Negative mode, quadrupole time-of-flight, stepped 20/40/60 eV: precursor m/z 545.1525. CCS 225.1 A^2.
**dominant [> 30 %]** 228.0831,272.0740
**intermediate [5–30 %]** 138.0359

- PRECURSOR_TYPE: [2M-H]-
- Empirical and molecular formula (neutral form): C15H12FNO3
- Which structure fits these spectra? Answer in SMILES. O=C(O)c1cccc(CNC(=O)c2cccc(F)c2)c1
- Exam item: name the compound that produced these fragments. 3-{[(3-fluorophenyl)formamido]methyl}benzoic acid
